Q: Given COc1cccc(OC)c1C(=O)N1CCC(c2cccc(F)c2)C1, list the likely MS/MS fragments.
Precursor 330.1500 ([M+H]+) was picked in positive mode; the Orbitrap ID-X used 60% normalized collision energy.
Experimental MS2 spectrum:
165.0544 (100, C9H9O3+), 150.0309 (43, C8H6O3+), 122.0360 (22, C7H6O2+), 107.0126 (7), 79.0540 (5, C6H7+), 109.0446 (5, C7H6F+), 95.0490 (4, C6H7O+), 107.0489 (3, C7H7O+), 135.0438 (3, C8H7O2+), 149.0759 (2, C10H10F+), 77.0385 (2, C6H5+), 109.0645 (2, C7H9O+)
